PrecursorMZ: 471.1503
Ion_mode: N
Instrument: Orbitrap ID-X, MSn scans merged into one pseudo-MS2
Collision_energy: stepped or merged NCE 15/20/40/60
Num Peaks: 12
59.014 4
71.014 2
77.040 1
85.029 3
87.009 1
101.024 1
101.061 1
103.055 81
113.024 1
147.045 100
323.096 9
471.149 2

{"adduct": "[M-H]-", "candidate_formulas": "C17H32F4O6S2 (-0.1 ppm), C21H28O12 (-1.1 ppm), C15H27ClF2N8O3S (-1.6 ppm), C17H25ClN8O6 (-2.1 ppm), C12H27F3N6O8S (+2.7 ppm); 162 CHNOPSFCl formulas within 5 ppm", "formula": "C21H28O12", "smiles": "O=C(C=Cc1ccccc1)OC1C(CO)OC(CO)(OC2OC(CO)C(O)C(O)C2O)C1O"}
